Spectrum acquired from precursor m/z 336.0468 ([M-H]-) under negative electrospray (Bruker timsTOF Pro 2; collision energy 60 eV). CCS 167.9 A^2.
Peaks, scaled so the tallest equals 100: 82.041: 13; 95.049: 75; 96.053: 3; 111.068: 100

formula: C13H16BrN5O
precursor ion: C13H15BrN5O-
fragments: 111.068 C4H7N4-; 82.041 C3H4N3-
smiles: Cc1ccc(Br)c(CNC(=O)NCc2nc(C)n[nH]2)c1
